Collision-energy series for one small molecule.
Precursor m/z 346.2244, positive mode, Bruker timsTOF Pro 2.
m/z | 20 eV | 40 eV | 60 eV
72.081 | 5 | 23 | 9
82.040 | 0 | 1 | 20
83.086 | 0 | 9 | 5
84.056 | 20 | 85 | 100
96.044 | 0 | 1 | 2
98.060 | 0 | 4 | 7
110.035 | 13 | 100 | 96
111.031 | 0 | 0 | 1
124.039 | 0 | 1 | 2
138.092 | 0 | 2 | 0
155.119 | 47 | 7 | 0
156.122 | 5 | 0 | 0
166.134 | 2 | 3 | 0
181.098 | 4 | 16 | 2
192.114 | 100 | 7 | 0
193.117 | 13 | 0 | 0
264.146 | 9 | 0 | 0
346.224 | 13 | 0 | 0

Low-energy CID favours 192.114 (C10H14N3O+), whereas high-energy CID favours 84.056 (C3H6N3+).
{"adduct": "[M+H]+", "formula": "C18H27N5O2", "name": "1-(1-cyclohexyl-1H-pyrazol-5-yl)-3-[(1-cyclopropyl-5-oxopyrrolidin-3-yl)methyl]urea", "smiles": "O=C(NCC1CC(=O)N(C2CC2)C1)Nc1ccnn1C1CCCCC1"}
